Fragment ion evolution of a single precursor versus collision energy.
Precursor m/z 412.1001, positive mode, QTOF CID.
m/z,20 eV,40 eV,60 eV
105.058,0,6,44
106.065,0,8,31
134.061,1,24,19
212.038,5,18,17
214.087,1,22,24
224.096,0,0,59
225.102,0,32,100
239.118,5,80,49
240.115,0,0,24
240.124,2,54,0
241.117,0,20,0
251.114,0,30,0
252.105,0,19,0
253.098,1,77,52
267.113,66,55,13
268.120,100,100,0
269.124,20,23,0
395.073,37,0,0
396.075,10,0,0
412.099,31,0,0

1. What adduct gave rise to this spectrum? [M+H]+
2. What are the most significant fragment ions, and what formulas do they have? 395.073 C17H19N2O5S2+, 212.038 C9H10NO3S+, 134.061 C8H8NO+, 106.065 C7H8N+, 105.058 C7H7N+
3. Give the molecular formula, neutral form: C17H21N3O5S2
4. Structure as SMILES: Cc1ccc(C(=O)Nc2cc(S(N)(=O)=O)cc(C)c2C)cc1NS(C)(=O)=O
5. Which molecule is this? N-(2,3-dimethyl-5-sulfamoylphenyl)-3-methanesulfonamido-4-methylbenzamide
